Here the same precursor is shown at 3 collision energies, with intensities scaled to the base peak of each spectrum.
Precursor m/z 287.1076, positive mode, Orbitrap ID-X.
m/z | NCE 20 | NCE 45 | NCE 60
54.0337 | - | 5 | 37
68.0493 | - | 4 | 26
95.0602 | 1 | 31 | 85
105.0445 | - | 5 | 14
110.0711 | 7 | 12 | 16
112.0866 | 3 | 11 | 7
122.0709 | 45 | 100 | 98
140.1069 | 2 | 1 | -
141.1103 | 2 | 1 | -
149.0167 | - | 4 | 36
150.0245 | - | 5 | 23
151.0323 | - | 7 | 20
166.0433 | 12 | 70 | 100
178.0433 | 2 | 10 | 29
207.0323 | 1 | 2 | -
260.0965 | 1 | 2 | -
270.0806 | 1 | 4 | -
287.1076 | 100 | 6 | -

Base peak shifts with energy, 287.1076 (C13H15N6S+) first, then 166.0433 (C7H8N3S+) at the top of the ramp.
1. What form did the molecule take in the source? [M+H]+
2. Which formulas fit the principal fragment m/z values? 178.0433 C8H8N3S+; 166.0433 C7H8N3S+; 151.0323 C7H7N2S+; 150.0245 C7H6N2S+; 149.0167 C7H5N2S+; 122.0709 C6H8N3+; 112.0866 C5H10N3+; 110.0711 C5H8N3+
3. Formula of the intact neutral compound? C13H14N6S
4. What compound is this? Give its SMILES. Cc1csc2ncnc(N3Cc4c(N)nn(C)c4C3)c12
